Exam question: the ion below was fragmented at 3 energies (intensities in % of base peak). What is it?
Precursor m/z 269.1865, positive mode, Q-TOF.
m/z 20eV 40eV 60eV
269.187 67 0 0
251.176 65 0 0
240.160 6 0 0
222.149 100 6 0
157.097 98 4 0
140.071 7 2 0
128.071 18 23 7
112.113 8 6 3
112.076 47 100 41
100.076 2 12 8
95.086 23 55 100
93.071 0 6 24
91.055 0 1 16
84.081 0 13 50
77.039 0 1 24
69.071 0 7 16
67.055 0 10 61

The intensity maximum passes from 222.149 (C13H20NO2+) at low energy to 95.086 (C7H11+) at high energy.
Q: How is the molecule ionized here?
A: [M+H]+
Q: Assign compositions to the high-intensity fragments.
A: 251.176 C14H23N2O2+; 222.149 C13H20NO2+; 157.097 C7H13N2O2+; 128.071 C6H10NO2+; 112.076 C6H10NO+; 100.076 C5H10NO+; 95.086 C7H11+; 93.071 C7H9+
Q: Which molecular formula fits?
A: C14H24N2O3
Q: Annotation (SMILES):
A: CC1(C(=O)NCC2(CO)CCCC2)CCC(=O)NC1
